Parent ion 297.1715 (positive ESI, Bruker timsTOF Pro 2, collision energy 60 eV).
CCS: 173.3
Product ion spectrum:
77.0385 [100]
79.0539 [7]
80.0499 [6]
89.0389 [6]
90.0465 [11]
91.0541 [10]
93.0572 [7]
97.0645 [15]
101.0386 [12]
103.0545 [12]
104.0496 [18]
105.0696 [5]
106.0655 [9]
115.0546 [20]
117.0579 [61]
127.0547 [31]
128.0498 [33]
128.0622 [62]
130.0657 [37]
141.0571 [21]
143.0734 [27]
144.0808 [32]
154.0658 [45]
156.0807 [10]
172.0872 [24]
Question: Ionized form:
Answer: [M+H]+
Question: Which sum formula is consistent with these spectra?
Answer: C17H20N4O
Question: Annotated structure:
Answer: c1ccccc1-n1nnc2c1CCN(C(=O)C1CC1(C)C)C2
